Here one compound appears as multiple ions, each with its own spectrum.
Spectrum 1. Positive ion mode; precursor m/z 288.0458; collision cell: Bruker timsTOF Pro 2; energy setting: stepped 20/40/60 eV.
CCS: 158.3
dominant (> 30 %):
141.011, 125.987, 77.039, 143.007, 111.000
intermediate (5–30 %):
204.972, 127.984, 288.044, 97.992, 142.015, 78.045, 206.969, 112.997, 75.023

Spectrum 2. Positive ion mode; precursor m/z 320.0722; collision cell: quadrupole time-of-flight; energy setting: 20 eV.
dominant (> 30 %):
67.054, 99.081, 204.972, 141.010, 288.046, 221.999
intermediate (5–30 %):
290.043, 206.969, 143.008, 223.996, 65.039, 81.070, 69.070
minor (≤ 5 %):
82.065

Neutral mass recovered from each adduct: 319.0647 from 288.0458 as [M+H-CH3OH]+; 319.0649 from 320.0722 as [M+H]+.
formula: C13H18ClNO4S
fragments: from the [M+H-CH3OH]+ precursor, 204.972 C7H6ClO3S+, 141.011 C7H6ClO+, 125.987 C6H3ClO+, 111.000 C6H4Cl+, 77.039 C6H5+
smiles: COCC1CCC1NS(=O)(=O)c1cc(OC)ccc1Cl
